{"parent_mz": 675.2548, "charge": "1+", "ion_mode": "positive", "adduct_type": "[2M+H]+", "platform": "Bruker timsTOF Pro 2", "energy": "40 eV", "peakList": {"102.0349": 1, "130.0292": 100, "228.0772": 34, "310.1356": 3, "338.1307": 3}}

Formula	C19H16FN3O2
Precursor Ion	C38H33F2N6O4+
Fragments	228.0772 C12H10N3O2+; 130.0292 C8H4NO+
Smiles	Cc1cc(F)ccc1C1C(=O)NCCN1C(=O)c1cccc(C#N)c1
Name	3-[2-(4-fluoro-2-methylphenyl)-3-oxopiperazine-1-carbonyl]benzonitrile
